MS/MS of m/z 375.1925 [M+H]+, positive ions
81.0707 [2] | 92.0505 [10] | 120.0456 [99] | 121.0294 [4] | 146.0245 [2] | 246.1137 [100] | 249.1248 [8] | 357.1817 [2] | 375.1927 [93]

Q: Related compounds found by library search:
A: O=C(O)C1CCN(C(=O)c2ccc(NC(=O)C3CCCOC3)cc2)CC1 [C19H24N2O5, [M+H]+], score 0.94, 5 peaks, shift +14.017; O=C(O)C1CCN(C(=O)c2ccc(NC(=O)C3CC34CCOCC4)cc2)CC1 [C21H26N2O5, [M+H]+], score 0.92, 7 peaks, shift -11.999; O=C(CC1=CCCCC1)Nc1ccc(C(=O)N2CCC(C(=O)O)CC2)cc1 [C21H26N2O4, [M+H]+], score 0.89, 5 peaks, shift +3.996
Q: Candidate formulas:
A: C17H27FN2O6 (-0.2 ppm), C15H29F3N2O3S (+0.3 ppm), C20H26N2O5 (+2.8 ppm); 74 CHNOPSFCl formulas within 10 ppm
Q: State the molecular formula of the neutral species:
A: C20H26N2O5
Q: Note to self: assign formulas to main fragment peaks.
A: 249.1248 C13H17N2O3+; 246.1137 C14H16NO3+; 121.0294 C7H5O2+; 120.0456 C7H6NO+; 92.0505 C6H6N+
Q: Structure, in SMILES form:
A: CC1CC(C(=O)Nc2ccc(C(=O)N3CCC(C(=O)O)CC3)cc2)CCO1
Q: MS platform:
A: Bruker timsTOF Pro 2
Q: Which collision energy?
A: stepped 20/40/60 eV
Q: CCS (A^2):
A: 203.9
